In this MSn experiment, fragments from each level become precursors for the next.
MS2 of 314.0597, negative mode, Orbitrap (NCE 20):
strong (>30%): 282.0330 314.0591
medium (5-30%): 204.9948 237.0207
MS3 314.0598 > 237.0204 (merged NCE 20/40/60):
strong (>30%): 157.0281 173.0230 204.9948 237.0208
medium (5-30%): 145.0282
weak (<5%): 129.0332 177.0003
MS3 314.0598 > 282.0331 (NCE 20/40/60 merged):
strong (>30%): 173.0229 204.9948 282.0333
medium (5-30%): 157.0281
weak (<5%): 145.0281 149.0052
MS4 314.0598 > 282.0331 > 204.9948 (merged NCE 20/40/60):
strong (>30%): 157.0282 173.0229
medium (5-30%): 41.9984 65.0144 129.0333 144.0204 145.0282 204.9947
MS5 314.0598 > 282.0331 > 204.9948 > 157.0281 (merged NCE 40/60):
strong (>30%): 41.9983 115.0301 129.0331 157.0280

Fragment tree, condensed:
C15H12N3O3S- -(C6H5)-> C9H7N3O3S-
C15H12N3O3S- -(CH4O)-> C14H8N3O2S- -(C6H5)-> C8H3N3O2S- -(OS)-> C8H3N3O-
- By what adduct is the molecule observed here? [M-H]-
- What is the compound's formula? C15H13N3O3S
- What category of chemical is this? Benzimidazoles
- Proposed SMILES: COC(=O)Nc1nc2ccc([S+]([O-])c3ccccc3)cc2[nH]1
